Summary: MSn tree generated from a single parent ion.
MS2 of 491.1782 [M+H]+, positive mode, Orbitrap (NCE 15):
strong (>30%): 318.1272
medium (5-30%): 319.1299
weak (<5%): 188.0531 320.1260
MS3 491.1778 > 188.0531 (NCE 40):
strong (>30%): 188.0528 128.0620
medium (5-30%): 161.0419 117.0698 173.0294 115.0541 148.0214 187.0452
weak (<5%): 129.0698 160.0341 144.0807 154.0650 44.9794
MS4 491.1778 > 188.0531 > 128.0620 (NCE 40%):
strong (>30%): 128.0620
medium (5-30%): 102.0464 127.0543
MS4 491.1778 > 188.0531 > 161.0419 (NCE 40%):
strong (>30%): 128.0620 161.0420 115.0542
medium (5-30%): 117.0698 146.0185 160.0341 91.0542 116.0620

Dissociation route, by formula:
C23H31N4O4S2+ -(C12H21N3O4S)-> C11H10NS+ -(CHN)-> C10H9S+
FORMULA	C23H30N4O4S2
SMILES	CC(=O)NC(C(=O)N1CC(O)CC1C(=O)NCc1ccc(-c2scnc2C)cc1)C(C)(C)S
